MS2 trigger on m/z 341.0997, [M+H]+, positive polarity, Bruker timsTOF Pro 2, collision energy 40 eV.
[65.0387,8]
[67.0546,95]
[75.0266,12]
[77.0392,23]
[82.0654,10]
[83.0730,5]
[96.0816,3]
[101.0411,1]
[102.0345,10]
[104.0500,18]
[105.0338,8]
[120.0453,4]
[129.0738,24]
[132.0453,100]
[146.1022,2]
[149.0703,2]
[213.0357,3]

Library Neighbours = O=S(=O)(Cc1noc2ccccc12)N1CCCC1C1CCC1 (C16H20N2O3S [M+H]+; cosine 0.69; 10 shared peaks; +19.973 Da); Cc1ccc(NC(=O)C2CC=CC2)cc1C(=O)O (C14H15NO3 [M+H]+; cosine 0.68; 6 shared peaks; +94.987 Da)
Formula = C15H20N2O3S2
Smiles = CCSC1CCC(NS(=O)(=O)Cc2noc3ccccc23)C1
